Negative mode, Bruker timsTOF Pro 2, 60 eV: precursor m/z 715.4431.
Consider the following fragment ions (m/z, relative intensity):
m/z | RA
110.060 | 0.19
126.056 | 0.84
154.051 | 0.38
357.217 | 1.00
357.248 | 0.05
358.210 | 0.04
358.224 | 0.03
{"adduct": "[2M-H]-", "formula": "C21H30N2O3", "smiles": "Cc1ccc(CCC2CCN(C(=O)CN3CCCC3C(=O)O)CC2)cc1"}
